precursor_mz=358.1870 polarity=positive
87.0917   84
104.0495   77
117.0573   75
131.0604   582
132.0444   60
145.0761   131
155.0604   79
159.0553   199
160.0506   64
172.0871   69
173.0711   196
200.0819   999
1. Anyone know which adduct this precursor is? [M+H]+
2. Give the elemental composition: C18H23N5O3
3. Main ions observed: 200.0819 C11H10N3O+; 173.0711 C10H9N2O+; 159.0553 C9H7N2O+; 155.0604 C10H7N2+; 145.0761 C9H9N2+; 131.0604 C8H7N2+; 104.0495 C7H6N+; 87.0917 C4H11N2+
4. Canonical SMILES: Cc1ccn(-c2ccccc2NC(=O)N2CCN(C(=O)C(C)O)CC2)n1
5. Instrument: Orbitrap ID-X
6. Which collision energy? 60% (normalized)
